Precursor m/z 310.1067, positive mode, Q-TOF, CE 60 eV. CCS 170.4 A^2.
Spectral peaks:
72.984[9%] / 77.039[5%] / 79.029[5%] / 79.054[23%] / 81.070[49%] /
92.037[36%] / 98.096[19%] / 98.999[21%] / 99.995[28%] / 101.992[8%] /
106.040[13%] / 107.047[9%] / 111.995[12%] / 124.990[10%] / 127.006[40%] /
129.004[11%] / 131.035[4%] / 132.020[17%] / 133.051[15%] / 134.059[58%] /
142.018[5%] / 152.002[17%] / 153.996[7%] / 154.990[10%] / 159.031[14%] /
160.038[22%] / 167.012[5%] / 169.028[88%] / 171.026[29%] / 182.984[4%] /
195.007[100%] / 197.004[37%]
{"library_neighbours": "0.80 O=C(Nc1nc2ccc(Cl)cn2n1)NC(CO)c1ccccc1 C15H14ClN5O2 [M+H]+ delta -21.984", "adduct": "[M+H]+", "formula": "C13H16ClN5O2", "fragments": "195.007 C7H4ClN4O+, 169.028 C6H6ClN4+, 81.070 C6H9+", "smiles": "O=C(Nc1nc2ccc(Cl)cn2n1)NC1CCCCC1O"}
